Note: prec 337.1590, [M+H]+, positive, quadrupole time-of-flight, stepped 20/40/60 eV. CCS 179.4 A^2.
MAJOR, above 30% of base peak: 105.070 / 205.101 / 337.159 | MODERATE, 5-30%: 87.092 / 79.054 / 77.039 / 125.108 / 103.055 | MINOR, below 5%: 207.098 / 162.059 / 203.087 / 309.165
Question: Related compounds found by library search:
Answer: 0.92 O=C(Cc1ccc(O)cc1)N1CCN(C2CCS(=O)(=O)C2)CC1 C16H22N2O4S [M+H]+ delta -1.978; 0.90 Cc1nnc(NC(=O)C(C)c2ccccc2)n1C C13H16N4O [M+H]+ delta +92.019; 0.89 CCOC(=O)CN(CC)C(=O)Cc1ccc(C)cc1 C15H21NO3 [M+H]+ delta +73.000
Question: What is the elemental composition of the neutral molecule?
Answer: C17H24N2O3S
Question: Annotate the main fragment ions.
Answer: 105.070 C8H9+, 87.092 C4H11N2+, 79.054 C6H7+
Question: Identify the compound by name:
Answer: 3-{4-[2-(2-methylphenyl)acetyl]piperazin-1-yl}-1lambda6-thiolane-1,1-dione
Question: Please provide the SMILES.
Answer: C1C(N2CCN(C(=O)Cc3ccccc3C)CC2)CCS1(=O)=O
